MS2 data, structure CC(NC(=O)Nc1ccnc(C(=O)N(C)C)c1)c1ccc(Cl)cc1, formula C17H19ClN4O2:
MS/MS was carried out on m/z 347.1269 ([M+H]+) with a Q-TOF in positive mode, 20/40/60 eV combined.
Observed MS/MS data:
(93.0451 97) | (103.0548 4) | (111.0556 2) | (119.0245 22) | (121.0403 24) | (139.0315 8) | (147.0194 7) | (166.0984 100) | (192.0777 46) | (209.1044 5) | (347.1276 71)
CCS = 184.9
